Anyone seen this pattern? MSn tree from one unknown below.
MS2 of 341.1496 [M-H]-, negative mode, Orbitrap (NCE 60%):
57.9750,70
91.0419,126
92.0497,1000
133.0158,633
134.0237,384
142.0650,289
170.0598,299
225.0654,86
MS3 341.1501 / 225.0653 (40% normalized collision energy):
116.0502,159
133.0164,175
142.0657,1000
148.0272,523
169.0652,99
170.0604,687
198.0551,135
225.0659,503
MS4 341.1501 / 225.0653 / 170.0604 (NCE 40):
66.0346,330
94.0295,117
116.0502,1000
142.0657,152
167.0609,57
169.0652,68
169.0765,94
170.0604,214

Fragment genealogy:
C19H21N2O4-, minus C6H12O2 gives C13H9N2O2-, minus C2HNO gives C11H8NO-
Formula: C19H22N2O4
Smiles: CCOc1cc(C=NNc2ccccc2C(=O)O)ccc1OC(C)C
